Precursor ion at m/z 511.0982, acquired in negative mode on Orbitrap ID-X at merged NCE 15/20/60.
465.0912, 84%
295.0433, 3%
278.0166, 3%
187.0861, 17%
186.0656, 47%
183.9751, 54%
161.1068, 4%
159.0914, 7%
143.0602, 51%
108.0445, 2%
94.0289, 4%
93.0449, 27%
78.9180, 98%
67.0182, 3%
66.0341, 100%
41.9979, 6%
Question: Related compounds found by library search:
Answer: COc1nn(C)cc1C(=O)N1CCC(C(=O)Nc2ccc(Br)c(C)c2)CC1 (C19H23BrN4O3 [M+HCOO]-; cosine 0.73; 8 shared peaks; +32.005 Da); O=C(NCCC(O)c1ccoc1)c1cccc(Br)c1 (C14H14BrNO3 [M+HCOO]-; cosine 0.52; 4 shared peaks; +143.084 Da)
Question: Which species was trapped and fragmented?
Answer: [M+HCOO]-
Question: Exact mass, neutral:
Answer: 466.1004
Question: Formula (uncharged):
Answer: C23H23BrN4O2
Question: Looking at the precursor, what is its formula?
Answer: C24H24BrN4O4-
Question: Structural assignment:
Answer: Cc1cc(Br)ccc1NC(=O)C1CCN(C(=O)c2cccn2-c2cccnc2)CC1
Question: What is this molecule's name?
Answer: N-(4-BROMO-2-METHYLPHENYL)-1-[1-(PYRIDIN-3-YL)-1H-PYRROLE-2-CARBONYL]PIPERIDINE-4-CARBOXAMIDE
